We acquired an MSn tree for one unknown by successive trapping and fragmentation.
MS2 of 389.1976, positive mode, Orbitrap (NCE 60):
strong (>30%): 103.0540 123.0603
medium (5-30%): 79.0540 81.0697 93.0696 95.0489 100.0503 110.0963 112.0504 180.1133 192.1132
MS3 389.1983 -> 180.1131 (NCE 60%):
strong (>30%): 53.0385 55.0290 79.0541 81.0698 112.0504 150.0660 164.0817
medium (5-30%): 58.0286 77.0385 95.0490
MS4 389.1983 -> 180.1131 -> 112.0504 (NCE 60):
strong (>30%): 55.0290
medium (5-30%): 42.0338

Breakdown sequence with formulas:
C20H26FN4O3+ -(C11H12FNO2)-> C9H14N3O+ -(C5H8)-> C4H6N3O+
1. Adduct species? [M+H]+
2. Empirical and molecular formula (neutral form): C20H25FN4O3
3. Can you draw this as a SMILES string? Cn1c(C2C(C3CC3)CCN2C(=O)COCCc2cccc(F)c2)n[nH]c1=O
